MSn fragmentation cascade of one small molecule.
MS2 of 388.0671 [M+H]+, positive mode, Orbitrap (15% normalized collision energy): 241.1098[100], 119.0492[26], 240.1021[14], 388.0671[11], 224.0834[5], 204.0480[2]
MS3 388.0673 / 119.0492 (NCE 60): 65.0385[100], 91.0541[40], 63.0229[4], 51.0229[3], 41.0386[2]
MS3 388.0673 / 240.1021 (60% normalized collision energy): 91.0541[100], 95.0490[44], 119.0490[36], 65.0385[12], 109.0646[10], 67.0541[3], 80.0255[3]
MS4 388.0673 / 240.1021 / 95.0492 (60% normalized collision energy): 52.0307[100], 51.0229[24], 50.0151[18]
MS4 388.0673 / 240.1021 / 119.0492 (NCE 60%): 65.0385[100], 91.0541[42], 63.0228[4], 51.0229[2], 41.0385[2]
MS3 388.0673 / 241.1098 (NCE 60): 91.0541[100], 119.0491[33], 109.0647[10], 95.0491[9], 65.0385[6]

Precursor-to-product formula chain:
C19H18NO4S2+, minus C11H11NO3S2 gives C8H7O+
C19H18NO4S2+, minus C4H4O2S2 gives C15H14NO2+, minus C9H7NO gives C6H7O+
C19H18NO4S2+, minus C4H4O2S2 gives C15H14NO2+, minus C7H7NO gives C8H7O+
C19H18NO4S2+, minus C4H3O2S2 gives C15H15NO2+
{"formula": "C19H17NO4S2", "smiles": "COc1ccc(N(C(=O)c2ccccc2C)S(=O)(=O)c2cccs2)cc1"}
